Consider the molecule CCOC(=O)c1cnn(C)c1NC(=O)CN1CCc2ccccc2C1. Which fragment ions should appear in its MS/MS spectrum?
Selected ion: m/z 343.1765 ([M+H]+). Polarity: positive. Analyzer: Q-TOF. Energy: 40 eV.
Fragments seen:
297.1352 | 2 (C16H17N4O2+); 269.1402 | 2 (C15H17N4O+); 193.0725 | 4 (C8H9N4O2+); 172.0763 | 10 (C11H10NO+); 146.0969 | 100 (C10H12N+); 144.0813 | 6 (C10H10N+); 136.0512 | 8 (C6H6N3O+); 131.0735 | 4 (C9H9N+); 119.0860 | 4 (C9H11+); 117.0704 | 11 (C9H9+); 115.0550 | 3 (C9H7+); 105.0709 | 2 (C8H9+)
Collision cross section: 181.9
